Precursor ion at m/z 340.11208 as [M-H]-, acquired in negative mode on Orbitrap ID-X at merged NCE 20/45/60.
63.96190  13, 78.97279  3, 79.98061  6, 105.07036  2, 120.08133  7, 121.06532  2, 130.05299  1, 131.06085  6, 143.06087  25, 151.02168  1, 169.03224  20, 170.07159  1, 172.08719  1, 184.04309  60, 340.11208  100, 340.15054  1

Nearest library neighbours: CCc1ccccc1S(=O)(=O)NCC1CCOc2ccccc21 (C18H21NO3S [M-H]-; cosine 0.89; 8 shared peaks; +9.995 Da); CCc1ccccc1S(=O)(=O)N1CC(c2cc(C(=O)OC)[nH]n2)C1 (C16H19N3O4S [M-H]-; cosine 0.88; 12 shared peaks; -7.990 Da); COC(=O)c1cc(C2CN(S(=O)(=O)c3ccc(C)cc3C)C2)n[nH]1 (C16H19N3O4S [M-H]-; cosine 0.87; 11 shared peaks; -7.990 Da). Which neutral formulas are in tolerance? C18H19N3O2S (-1.3 ppm), C18H16F5N (-2.7 ppm), C11H22ClFN5O2P (+2.9 ppm), C19H20NO3P (+3.7 ppm); 33 CHNOPSFCl formulas within 5 ppm. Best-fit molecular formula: C18H19N3O2S. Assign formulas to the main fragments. 184.04309 C8H10NO2S-; 169.03224 C8H9O2S-; 143.06087 C9H7N2-; 79.98061 H2NO2S-; 63.96190 O2S-. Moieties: sulfonamide, benzene ring, imidazole. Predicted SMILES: c12ccccc1[nH]c(C1CN(S(=O)(=O)c3cc(C)ccc3C)C1)n2.
